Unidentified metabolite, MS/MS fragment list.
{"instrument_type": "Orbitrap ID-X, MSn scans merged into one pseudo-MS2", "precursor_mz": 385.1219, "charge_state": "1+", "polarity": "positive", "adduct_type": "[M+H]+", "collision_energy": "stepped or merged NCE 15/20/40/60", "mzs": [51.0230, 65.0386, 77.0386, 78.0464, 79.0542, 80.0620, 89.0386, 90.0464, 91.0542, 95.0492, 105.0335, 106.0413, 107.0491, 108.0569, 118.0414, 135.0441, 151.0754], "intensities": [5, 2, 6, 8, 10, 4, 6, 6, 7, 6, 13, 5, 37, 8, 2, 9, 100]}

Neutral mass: 384.1144. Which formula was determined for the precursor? C20H21N2O4S+. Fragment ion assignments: 151.0754 C9H11O2+; 135.0441 C8H7O2+; 107.0491 C7H7O+; 105.0335 C7H5O+; 79.0542 C6H7+. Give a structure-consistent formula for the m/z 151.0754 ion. C9H11O2+. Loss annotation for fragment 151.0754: C11H10N2O2S. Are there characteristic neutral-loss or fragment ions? 107.0491 = hydroxybenzyl, 91.0542 = benzyl/tropylium, 77.0386 = phenyl. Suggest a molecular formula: C20H20N2O4S. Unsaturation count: 12. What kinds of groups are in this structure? methoxy; secondary amine; benzene ring; thiazole. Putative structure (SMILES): c12ccc(-c3nc(CNCc4ccc(OC)c(OC)c4)cs3)cc1OCO2.
